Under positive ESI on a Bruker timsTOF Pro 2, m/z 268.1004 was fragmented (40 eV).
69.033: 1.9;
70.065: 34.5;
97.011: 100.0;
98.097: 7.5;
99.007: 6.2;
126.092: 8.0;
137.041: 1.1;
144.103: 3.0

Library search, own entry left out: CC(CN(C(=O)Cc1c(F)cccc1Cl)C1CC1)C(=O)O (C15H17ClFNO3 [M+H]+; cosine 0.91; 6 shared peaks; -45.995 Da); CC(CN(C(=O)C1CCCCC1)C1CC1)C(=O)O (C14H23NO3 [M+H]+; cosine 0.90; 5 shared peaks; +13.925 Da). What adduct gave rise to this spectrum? [M+H]+. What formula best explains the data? C13H17NO3S. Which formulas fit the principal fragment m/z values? 126.092 C7H12NO+; 98.097 C6H12N+; 97.011 C5H5S+; 70.065 C4H8N+. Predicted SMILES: CC(CN(C(=O)Cc1ccsc1)C1CC1)C(=O)O.
